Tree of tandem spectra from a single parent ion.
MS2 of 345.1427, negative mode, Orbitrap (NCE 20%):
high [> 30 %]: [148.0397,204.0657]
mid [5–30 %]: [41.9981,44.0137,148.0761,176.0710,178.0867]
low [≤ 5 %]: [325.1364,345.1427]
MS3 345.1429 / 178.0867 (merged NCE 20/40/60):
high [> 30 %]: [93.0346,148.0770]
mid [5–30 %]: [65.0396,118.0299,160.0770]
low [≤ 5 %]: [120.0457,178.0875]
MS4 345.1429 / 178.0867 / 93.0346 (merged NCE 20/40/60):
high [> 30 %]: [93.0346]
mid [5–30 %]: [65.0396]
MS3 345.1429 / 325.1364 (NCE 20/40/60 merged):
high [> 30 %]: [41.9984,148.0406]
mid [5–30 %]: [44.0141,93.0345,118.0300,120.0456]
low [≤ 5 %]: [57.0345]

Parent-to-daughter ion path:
C16H20F3N2O3-, minus C6H8F3NO gives C10H12NO2-, minus C4H7NO gives C6H5O-
C16H20F3N2O3-, minus FH gives C16H19F2N2O3-
Question: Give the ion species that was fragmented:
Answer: [M-H]-
Question: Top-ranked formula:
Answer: C16H21F3N2O3
Question: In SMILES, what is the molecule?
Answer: CC(C)C(NC(=O)NC1c2ccccc2OCC1CO)C(F)(F)F
